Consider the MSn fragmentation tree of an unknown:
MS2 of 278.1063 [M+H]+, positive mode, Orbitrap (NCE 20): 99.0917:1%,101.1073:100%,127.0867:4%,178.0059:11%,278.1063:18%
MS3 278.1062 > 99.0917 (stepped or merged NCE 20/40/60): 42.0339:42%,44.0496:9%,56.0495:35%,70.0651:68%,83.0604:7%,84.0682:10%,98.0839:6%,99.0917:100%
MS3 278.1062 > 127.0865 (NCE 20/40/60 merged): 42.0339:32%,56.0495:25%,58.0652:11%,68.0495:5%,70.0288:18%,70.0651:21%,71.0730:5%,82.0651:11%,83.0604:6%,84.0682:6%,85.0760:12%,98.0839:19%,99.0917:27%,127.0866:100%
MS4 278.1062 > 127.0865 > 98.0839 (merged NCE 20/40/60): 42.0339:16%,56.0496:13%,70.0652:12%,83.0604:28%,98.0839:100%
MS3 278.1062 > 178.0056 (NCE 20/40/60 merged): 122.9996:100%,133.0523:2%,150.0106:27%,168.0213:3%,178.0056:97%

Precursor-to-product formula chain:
C14H17ClN3O+ -(C9H6ClNO)-> C5H11N2+
C14H17ClN3O+ -(C8H6ClN)-> C6H11N2O+ -(CHO)-> C5H10N2+
C14H17ClN3O+ -(C5H12N2)-> C9H5ClNO+
{"formula": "C14H16ClN3O", "class": "Indolecarboxylic acids and derivatives", "smiles": "CN1CCN(C(=O)c2cc3cc(Cl)ccc3[nH]2)CC1"}
